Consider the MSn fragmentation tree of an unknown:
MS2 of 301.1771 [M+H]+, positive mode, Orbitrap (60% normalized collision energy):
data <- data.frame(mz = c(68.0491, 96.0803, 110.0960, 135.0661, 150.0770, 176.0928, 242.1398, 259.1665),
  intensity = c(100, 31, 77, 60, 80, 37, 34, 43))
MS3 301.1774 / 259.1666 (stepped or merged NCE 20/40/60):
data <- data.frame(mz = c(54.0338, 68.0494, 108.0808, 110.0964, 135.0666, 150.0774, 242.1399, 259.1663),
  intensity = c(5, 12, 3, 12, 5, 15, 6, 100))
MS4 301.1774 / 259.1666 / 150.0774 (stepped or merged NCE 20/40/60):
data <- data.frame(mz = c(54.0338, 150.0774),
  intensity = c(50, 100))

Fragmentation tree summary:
C15H21N6O+, minus C2H2O gives C13H19N6+, minus C7H11N gives C6H8N5+
1. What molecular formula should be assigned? C15H20N6O
2. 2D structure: CC(=O)N1CC2CC(C)N(c3ccc4nnc(C)n4n3)C2C1
